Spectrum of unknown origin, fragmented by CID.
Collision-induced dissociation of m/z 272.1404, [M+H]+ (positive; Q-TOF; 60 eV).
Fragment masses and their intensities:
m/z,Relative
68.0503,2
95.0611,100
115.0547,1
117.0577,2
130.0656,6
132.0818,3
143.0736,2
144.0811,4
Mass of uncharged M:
271.1321
Molecular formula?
C15H17N3O2
List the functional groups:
carboxylic acid, aniline nitrogen, benzene ring, pyrazole
Please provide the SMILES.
Cn1ccc(CN2CCC(C(=O)O)c3ccccc32)n1
